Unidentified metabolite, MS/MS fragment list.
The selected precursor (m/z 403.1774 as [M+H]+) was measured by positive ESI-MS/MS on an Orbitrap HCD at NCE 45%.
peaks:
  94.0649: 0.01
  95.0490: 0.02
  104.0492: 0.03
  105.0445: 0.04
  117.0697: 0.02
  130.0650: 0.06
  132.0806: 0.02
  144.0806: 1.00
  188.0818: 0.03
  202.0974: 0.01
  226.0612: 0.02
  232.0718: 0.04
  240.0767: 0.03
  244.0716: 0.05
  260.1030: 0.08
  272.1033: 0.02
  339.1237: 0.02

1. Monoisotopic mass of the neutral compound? 402.1692
2. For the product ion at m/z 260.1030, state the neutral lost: C10H9N
3. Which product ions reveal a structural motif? 130.0650 = indolylmethyl (quinolinium)
4. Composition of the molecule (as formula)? C23H22N4O3
5. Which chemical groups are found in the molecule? ester, benzene ring, indole
6. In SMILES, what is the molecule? CCOC(=O)c1nn(-c2ccccc2)c(=O)cc1NCCc1c[nH]c2ccccc12
